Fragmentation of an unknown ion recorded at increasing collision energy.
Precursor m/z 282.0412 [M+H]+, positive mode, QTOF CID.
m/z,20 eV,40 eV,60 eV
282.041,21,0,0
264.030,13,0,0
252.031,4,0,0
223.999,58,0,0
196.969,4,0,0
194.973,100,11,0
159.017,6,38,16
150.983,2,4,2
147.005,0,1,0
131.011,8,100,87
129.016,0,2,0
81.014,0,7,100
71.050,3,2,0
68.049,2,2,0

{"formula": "C10H10F3NO3S", "smiles": "c1(F)c(F)cc(S(=O)(=O)N2CC(CO)C2)cc1F"}
